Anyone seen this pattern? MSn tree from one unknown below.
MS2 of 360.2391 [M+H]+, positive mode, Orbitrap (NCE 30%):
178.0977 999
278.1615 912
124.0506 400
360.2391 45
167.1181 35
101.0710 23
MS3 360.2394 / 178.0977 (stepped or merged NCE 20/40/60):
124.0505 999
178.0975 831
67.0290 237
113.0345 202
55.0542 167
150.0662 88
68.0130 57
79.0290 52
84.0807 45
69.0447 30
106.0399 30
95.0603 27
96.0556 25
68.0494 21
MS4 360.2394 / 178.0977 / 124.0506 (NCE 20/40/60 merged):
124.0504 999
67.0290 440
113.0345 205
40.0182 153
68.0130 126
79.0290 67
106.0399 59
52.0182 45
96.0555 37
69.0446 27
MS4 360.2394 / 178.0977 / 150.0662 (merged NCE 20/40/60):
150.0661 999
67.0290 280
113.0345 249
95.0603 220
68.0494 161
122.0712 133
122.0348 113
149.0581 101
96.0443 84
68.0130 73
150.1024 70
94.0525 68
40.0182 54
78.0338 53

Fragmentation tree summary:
C19H30N5O2+, minus C10H18N2O gives C9H12N3O+, minus C4H6 gives C5H6N3O+
C19H30N5O2+, minus C10H18N2O gives C9H12N3O+, minus C2H4 gives C7H8N3O+
Neutral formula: C19H29N5O2. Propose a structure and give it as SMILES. O=C1NCCCN1C1CCN(c2cncc(OC3CCCCC3)n2)CC1.
